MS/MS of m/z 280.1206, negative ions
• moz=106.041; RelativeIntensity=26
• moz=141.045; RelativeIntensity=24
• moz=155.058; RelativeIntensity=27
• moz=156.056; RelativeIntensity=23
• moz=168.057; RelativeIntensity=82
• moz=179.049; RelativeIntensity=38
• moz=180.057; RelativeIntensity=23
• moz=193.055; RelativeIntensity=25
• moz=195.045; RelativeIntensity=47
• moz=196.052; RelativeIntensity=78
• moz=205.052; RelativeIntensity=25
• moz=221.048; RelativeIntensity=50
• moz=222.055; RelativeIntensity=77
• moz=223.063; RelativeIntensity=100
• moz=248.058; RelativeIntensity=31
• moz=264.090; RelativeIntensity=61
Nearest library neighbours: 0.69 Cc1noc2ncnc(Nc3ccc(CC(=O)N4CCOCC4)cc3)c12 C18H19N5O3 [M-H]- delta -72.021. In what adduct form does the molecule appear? [M-H]-. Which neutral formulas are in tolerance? C15H15N5O (+0.8 ppm), C13H20N3O2P (-5.1 ppm), C11H23NO5S (-6.5 ppm); 18 CHNOPSFCl formulas within 10 ppm. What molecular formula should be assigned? C15H15N5O. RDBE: 11. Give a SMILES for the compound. Cc1noc2ncnc(Nc3ccc4c(c3)N(C)CC4)c12. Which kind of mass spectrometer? Bruker timsTOF Pro 2. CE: 60 eV. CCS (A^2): 168.9.
